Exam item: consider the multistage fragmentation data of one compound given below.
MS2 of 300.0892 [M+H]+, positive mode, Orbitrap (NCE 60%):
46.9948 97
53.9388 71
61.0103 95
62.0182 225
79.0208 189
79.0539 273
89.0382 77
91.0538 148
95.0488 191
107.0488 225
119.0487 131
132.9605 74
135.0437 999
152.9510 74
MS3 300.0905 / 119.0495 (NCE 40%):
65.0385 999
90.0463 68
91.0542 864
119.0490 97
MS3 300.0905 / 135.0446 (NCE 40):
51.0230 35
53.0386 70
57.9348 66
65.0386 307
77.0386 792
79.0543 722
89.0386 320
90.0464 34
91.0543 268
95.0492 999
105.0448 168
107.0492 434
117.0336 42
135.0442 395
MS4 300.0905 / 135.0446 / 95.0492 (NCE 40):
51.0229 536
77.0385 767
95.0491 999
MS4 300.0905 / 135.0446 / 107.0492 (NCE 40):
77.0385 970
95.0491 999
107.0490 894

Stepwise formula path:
C13H18NO5S+, minus C5H11NO4S gives C8H7O+
C13H18NO5S+, minus C5H11NO3S gives C8H7O2+, minus C2O gives C6H7O+
C13H18NO5S+, minus C5H11NO3S gives C8H7O2+, minus CO gives C7H7O+
Formula	C13H17NO5S
Smiles	O=S(=O)(CC1CCCO1)NCc1cccc(C(=O)O)c1
